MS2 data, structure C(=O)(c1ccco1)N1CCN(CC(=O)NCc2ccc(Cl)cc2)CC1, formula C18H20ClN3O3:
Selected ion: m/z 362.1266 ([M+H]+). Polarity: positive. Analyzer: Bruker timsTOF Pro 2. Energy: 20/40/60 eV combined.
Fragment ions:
+++ (over 30%): [95.013 [C5H3O2+]	193.098 [C10H13N2O2+]	362.127 [C18H21ClN3O3+]	138.055 [C7H8NO2+]	164.071 [C9H10NO2+]]
++ (5 to 30%): [99.092 [C5H11N2+]	125.016 [C7H6Cl+]	98.084 [C5H10N2+]]
+ (up to 5%): [97.076 [C5H9N2+]	81.033 [C5H5O+]]
